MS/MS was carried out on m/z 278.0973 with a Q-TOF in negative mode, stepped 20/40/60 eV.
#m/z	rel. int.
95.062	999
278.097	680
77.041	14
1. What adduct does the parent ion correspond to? [M-H]-
2. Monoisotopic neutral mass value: 279.1041
3. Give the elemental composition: C13H17N3O2S
4. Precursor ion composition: C13H16N3O2S-
5. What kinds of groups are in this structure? sulfonamide, benzene ring, pyrazole
6. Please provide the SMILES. Cc1cc(C)n(CCNS(=O)(=O)c2ccccc2)n1
